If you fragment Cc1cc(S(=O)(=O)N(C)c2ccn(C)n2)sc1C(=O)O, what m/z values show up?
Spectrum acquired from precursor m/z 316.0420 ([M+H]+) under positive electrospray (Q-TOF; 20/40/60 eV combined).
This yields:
81.0451/0.092
82.0528/0.074
83.0609/0.116
93.0456/0.024
95.0609/0.050
96.0562/0.048
110.0721/1.000
111.0794/0.409
125.0062/0.238
252.0804/0.038
272.0535/0.028
316.0429/0.985
Ion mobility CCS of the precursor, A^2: 166.5
